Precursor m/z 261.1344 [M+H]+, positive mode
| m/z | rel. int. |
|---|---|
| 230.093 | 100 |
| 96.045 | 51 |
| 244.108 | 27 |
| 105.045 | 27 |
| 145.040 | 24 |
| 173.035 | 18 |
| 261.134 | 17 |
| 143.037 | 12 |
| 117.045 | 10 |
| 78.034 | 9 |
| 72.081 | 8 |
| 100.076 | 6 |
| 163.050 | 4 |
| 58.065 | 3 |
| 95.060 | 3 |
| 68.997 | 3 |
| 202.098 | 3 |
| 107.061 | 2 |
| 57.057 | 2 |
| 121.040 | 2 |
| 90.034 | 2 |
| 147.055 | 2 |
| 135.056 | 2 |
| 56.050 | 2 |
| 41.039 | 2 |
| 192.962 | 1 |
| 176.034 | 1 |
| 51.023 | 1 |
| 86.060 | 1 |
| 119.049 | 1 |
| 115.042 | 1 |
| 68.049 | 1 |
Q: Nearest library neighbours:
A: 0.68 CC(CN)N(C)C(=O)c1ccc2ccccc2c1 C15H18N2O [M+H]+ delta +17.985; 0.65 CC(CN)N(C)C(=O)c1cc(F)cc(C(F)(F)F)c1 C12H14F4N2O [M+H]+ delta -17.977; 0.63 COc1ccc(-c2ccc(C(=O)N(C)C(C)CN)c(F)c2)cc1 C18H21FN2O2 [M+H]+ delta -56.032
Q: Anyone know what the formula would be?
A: C13H16N4O2
Q: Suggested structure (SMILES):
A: CNC(C)CNC(=O)c1cc(-c2ccccn2)no1
Q: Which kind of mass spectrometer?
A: Orbitrap ID-X
Q: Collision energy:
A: stepped or merged NCE 20/30/60
